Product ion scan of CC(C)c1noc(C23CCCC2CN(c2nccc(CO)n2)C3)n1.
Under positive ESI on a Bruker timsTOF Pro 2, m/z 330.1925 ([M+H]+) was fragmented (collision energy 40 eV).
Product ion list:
# mz	Relative intensity	label
330.1929	0.029	C17H24N5O2+
218.1295	1.000	C12H16N3O+
200.1190	0.196	C12H14N3+
189.1265	0.022
172.0875	0.115	C10H10N3+
171.0798	0.043
152.0827	0.104	C7H10N3O+
138.0669	0.498	C6H8N3O+
134.0722	0.035	C7H8N3+
126.0670	0.063	C5H8N3O+
120.0562	0.044	C6H6N3+
109.0402	0.037	C5H5N2O+
108.0563	0.046	C5H6N3+
93.0704	0.042	C7H9+
91.0550	0.027	C7H7+
81.0707	0.085	C6H9+
79.0551	0.025	C6H7+
CCS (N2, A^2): 181.3
